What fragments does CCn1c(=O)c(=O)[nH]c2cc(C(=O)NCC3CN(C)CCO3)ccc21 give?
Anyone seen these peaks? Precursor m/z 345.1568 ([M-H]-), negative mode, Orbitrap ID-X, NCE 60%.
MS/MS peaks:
{"mz": [117.045, 132.032, 133.040, 148.027, 160.027, 160.064, 161.071, 176.046, 188.046, 214.061, 215.070, 216.077, 218.056, 242.093, 246.088, 273.135, 287.151, 288.122, 289.130, 317.161], "intensity": [4, 8, 91, 3, 3, 8, 15, 3, 17, 7, 3, 19, 6, 3, 4, 19, 9, 23, 100, 19], "assignment": ["C7H5N2-", "C7H4N2O-", "C7H5N2O-", "", "C8H4N2O2-", "C9H8N2O-", "C9H9N2O-", "C8H6N3O2-", "C9H6N3O2-", "C11H8N3O2-", "C11H9N3O2-", "C11H10N3O2-", "C10H8N3O3-", "C13H12N3O2-", "C12H12N3O3-", "C14H17N4O2-", "C15H19N4O2-", "", "C14H17N4O3-", "C16H21N4O3-"]}
